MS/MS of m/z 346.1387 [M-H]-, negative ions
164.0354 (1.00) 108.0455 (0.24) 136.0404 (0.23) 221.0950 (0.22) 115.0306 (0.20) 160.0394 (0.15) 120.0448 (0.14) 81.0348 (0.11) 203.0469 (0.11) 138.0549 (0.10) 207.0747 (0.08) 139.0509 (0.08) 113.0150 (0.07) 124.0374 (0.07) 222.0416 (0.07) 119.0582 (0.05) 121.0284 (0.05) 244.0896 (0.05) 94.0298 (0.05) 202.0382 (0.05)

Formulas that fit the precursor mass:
C10H26FN5O3S2 (-0.4 ppm), C15H20F3N3O3 (+0.9 ppm), C10H18FN9O4 (-1.7 ppm), C17H27ClFNOS (-7.5 ppm); 62 CHNOPSFCl formulas within 10 ppm
Based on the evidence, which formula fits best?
C15H20F3N3O3
Structure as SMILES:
C(N1CCN(C(=O)CNC(=O)c2ccoc2C)CC1C)C(F)(F)F
Instrument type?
Bruker timsTOF Pro 2
Collision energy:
40 eV
Collision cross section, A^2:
174.0
